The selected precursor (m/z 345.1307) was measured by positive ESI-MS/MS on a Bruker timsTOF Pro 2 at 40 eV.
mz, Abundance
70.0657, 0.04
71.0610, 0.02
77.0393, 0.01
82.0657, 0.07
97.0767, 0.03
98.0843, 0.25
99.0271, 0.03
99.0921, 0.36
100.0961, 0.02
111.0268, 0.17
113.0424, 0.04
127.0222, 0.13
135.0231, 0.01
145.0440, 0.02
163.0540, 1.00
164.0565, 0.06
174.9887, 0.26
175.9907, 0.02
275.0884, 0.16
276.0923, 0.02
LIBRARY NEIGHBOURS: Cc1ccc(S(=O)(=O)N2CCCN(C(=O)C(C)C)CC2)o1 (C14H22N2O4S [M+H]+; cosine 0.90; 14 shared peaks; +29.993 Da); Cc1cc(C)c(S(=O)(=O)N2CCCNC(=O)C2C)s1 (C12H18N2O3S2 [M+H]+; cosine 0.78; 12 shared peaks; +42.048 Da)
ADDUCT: [M+H]+
FORMULA: C15H24N2O3S2
PRECURSOR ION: C15H25N2O3S2+
SMILES: O=C(C(C)C)N1CCCN(S(=O)(=O)c2sc(C)cc2C)CC1
NAME: 1-{4-[(3,5-dimethylthiophen-2-yl)sulfonyl]-1,4-diazepan-1-yl}-2-methylpropan-1-one
